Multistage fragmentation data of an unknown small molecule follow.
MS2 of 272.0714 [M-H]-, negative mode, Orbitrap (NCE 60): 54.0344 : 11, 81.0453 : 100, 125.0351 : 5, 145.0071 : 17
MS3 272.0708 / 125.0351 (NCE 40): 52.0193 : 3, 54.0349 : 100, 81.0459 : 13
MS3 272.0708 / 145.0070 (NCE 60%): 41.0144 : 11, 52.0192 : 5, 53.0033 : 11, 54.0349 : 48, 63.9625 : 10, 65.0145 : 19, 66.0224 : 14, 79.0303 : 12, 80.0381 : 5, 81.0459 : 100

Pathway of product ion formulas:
C10H14N3O4S-, minus C6H9NO2 gives C4H5N2O2S-
Empirical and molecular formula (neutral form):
C10H15N3O4S
Inferred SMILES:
Cn1cc(S(=O)(=O)N(CC(=O)O)CC2CC2)cn1
